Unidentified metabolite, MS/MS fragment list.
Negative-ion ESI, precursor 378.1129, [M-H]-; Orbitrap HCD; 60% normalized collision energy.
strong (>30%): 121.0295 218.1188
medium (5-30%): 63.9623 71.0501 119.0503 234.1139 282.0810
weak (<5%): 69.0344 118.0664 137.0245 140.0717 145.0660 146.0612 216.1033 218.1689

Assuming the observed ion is [M-H]-, M is 378.1129 + 1.0073 = 379.1202 Da.
Elemental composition C17H21N3O5S (0.0 ppm, RDBE 9), picked from 63 formulas within 5 ppm.
MS2 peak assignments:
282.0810 C13H16NO4S-, loss of C4H4N2O
218.1188 C13H16NO2-, loss of C4H4N2O3S
146.0612 C9H8NO-, loss of C8H12N2O4S
71.0501 C4H7O-, loss of C13H13N3O4S
63.9623 O2S-, loss of C17H20N3O3
Substructure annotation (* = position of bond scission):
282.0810 *S(=O)(=O)c1cccc(C(=O)N2CCOCC(C)C2)c1
218.1188 *c1cccc(C(=O)N2CCOCC(C)C2)c1
The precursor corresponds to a C17H21N3O5S species with structure Cc1cc(NS(=O)(=O)c2cccc(C(=O)N3CCOCC(C)C3)c2)no1.
